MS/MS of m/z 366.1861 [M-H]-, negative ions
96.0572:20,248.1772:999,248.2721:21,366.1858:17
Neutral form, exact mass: 367.1930
Anyone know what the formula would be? C18H29N3O3S
Best-matching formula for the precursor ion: C18H28N3O3S-
What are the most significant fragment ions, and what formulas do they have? 248.1772 C14H22N3O-
Determine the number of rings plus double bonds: 6
Exam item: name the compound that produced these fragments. 4-cyclohexyl-N-[1-(1,1-dioxo-1lambda6-thiolan-3-yl)-3-methyl-1H-pyrazol-5-yl]butanamide
Structure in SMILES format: O=S1(=O)CCC(n2nc(C)cc2NC(=O)CCCC2CCCCC2)C1
MS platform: Bruker timsTOF Pro 2
Energy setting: 20 eV
CCS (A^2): 195.0
